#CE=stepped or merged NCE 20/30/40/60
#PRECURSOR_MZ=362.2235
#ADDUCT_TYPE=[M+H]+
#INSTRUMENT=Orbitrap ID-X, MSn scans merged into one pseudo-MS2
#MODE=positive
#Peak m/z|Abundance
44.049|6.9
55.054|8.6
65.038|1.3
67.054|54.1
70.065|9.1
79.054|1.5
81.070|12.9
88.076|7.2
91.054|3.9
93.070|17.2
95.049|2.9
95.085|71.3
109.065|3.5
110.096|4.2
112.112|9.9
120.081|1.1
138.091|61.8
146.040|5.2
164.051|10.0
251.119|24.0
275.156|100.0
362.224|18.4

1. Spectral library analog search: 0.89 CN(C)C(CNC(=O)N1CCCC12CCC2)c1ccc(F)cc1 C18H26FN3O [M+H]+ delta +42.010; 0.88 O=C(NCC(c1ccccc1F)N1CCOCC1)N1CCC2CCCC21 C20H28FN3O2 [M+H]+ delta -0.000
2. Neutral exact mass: 361.2166
3. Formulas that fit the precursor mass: C10H26F3N9O2 (+0.2 ppm), C17H32ClF4N (+0.8 ppm), C20H28FN3O2 (-0.9 ppm), C15H28F5N3O (+2.7 ppm); 15 CHNOPSFCl formulas within 5 ppm
4. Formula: C20H28FN3O2
5. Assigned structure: O=C(NCC(c1ccccc1F)N1CCOCC1)N1CCC(C2CC2)C1
